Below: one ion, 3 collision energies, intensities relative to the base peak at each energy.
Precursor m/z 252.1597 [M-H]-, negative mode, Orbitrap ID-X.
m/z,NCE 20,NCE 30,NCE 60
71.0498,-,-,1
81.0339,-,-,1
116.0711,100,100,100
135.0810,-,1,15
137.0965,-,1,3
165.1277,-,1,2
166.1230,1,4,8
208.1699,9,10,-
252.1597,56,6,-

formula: C14H23NO3
smiles: C1C2CCC(C2)C1CC(=O)N(C)C(CC)C(=O)O
